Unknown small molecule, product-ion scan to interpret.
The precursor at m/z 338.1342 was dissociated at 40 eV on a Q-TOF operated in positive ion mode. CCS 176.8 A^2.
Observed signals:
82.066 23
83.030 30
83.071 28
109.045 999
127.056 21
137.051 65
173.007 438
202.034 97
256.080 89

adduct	[M+H]+
formula	C16H20FN3O2S
smiles	Cc1cc(F)cc(S(=O)(=O)N2CCCC(n3cc(C)cn3)C2)c1
